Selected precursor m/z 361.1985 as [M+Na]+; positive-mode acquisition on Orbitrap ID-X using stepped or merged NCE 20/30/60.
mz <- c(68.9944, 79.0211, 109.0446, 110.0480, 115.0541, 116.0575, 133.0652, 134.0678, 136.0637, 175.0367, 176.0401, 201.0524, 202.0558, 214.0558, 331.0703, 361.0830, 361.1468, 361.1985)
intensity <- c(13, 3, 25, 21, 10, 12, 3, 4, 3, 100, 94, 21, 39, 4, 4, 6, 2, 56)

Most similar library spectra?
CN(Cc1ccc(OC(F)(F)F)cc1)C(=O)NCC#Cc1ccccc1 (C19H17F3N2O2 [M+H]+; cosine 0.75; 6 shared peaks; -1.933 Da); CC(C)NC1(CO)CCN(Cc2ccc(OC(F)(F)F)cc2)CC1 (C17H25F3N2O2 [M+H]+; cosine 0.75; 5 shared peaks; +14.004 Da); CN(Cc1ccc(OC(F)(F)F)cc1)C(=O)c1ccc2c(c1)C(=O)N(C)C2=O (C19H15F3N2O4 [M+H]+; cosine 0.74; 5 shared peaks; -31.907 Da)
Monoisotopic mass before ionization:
338.2093
Formula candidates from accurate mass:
C19H30O5 (-0.1 ppm), C13H23FN10 (+0.5 ppm), C20H34S2 (-2.7 ppm), C20H31FOS (+3.9 ppm); 14 CHNOPSFCl formulas within 5 ppm
Molecular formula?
C19H30O5
Identify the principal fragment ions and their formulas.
201.0524 C10H10NaO3+, 175.0367 C8H8NaO3+, 133.0652 C9H9O+, 115.0541 C9H7+, 68.9944 CH2NaO2+
Single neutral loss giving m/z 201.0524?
C9H20O2
RDB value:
5
Identify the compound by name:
Piperonyl butoxide
Q: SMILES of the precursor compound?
CCCCOCCOCCOCc1cc2c(cc1CCC)OCO2
